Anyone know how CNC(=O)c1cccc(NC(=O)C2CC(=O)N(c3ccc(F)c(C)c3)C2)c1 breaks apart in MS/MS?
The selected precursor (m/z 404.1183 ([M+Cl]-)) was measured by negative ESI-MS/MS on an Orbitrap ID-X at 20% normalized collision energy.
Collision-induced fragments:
strong (>30%): 368.1413 [C20H19FN3O3-] 231.0769 [C12H11N2O3-]
medium (5-30%): 336.1275
weak (<5%): 404.1168
